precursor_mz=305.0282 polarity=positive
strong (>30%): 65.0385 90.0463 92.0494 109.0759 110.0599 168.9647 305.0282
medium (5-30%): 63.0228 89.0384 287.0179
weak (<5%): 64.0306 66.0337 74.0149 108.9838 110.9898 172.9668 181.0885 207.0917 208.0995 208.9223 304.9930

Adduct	[M+H]+
Formula	C14H13BrN2O
Fragments	168.9647 C7H6Br+, 109.0759 C6H9N2+, 92.0494 C6H6N+
Smiles	Cc1cccc(NC(=O)Cc2ccc(Br)cc2)n1
Instrument	Orbitrap ID-X, MSn scans merged into one pseudo-MS2
Collision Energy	NCE 20/40/45/60 merged
